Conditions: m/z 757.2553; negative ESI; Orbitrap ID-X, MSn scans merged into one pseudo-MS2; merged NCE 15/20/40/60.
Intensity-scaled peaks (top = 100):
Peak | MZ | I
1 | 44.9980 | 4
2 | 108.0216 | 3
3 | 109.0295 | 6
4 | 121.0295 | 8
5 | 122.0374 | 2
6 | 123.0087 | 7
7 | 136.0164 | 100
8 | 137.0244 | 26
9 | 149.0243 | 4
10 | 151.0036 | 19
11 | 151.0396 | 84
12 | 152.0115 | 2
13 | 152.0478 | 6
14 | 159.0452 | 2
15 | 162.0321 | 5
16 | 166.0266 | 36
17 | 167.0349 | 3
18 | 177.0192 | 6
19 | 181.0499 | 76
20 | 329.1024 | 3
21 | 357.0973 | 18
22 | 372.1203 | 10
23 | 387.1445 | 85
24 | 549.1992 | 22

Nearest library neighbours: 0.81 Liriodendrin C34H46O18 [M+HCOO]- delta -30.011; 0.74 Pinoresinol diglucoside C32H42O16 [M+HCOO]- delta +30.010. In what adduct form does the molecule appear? [M+HCOO]-. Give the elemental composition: C33H44O17. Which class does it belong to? Lignan glycosides. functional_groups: alcohol; methoxy; glycoside; benzene ring. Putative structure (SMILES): COc1cc(C2OCC3C(c4cc(OC)c(OC5OC(CO)C(O)C(O)C5O)c(OC)c4)OCC23)ccc1OC1OC(CO)C(O)C(O)C1O. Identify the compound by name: (+)-Medioresinol Di-O-.
